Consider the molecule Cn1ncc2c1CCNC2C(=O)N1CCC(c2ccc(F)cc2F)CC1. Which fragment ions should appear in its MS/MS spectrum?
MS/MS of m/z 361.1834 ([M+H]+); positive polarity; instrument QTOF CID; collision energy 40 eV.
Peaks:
109.076,63 (C6H9N2+);
136.087,999 (C7H10N3+)
Ion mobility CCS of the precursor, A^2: 190.9
